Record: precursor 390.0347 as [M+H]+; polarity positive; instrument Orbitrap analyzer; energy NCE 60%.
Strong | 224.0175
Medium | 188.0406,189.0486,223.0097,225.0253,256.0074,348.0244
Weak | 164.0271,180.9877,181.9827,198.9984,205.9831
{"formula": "C14H16ClN3O4S2", "smiles": "CC(=O)Nc1nc(C)c(-c2ccc(Cl)c(S(=O)(=O)NCCO)c2)s1", "name": "PIK-93"}
